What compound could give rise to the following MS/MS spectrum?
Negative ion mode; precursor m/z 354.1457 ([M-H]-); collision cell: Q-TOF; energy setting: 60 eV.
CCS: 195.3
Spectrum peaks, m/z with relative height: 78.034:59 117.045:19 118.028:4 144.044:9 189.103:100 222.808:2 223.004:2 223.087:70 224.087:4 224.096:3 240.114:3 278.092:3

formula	C19H21N3O4
smiles	CC(NC(=O)C(C)(C)C(=O)O)c1ccc(NC(=O)c2ccncc2)cc1
